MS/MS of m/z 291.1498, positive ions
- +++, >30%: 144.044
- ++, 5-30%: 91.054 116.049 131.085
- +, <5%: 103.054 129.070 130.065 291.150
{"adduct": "[M+H]+", "candidate_formulas": "C19H18N2O (+2.1 ppm), C7H21F2N6O2P (-2.2 ppm), C8H21ClF2N6O (-2.8 ppm), C9H16F2N8O (+3.5 ppm), C11H22N4O3S (+4.3 ppm); 12 CHNOPSFCl formulas within 5 ppm", "formula": "C19H18N2O", "fragments": "144.044 C9H6NO+, 131.085 C10H11+, 129.070 C10H9+, 116.049 C8H6N+, 91.054 C7H7+", "diagnostic_ions": "91.054 = benzyl/tropylium", "smiles": "Cc1c(C#N)cccc1C(=O)N1CCC(c2ccccc2)C1", "instrument": "Orbitrap ID-X", "collision_energy": "NCE 45"}
